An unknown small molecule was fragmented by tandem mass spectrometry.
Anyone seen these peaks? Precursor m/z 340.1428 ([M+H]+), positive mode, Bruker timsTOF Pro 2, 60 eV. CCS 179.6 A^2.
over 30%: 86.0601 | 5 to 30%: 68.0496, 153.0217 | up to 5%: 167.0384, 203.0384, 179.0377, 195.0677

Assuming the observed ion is [M+H]+, M is 340.1428 - 1.0073 = 339.1355 Da.
Mass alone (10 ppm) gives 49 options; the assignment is C16H22ClN3O3, error +1.6 ppm, RDBE 7.
Here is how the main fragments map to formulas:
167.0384 C8H8ClN2+, loss of C8H15NO3
153.0217 C7H6ClN2+, loss of C9H17NO3
86.0601 C4H8NO+, loss of C12H15ClN2O2
68.0496 C4H6N+, loss of C12H17ClN2O3
Which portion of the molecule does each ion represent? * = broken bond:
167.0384 *CCNc1ccc(Cl)cc1N*
153.0217 *CNc1ccc(Cl)cc1N*
86.0601 *C1CC(O)CN1*
Pretty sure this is CCCNc1ccc(Cl)cc1NC(=O)C1CC(O)CN1C(C)=O - formula checks out as C16H22ClN3O3.
